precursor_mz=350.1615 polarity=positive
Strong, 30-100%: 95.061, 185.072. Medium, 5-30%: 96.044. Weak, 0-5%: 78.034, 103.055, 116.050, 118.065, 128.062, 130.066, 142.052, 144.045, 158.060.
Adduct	[M+H]+
Neutral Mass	349.1539
Formula	C19H19N5O2
Precursor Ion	C19H20N5O2+
Fragments	185.072 C11H9N2O+; 95.061 C5H7N2+; 78.034 C5H4N+
Rdbe	13
Groups	amide; benzene ring; pyridine; pyrazole
Name	3-[(1-methyl-5-phenyl-1H-pyrazol-4-yl)formamido]-N-(pyridin-4-yl)propanamide
Smiles	Cn1ncc(C(=O)NCCC(=O)Nc2ccncc2)c1-c1ccccc1
Instrument	Bruker timsTOF Pro 2
Collision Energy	60 eV
Ccs	189.0
